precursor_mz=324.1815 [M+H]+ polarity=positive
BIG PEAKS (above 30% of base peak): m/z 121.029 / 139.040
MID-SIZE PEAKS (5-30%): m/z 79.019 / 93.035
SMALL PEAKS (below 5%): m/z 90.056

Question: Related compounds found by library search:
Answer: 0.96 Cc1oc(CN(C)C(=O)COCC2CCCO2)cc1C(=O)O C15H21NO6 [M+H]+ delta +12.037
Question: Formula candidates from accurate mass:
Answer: C18H29NS2 (+0.3 ppm), C18H21N5O (-1.2 ppm), C17H25NO5 (+2.9 ppm), C18H26FNOS (+7.1 ppm), C10H22FN7O4 (+7.7 ppm); 20 CHNOPSFCl formulas within 10 ppm
Question: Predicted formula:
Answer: C17H25NO5
Question: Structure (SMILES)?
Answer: Cc1oc(CN(C)C(=O)COC2CCCC(C)C2)cc1C(=O)O
Question: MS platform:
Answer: Bruker timsTOF Pro 2
Question: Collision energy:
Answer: 60 eV
Question: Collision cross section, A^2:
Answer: 186.0
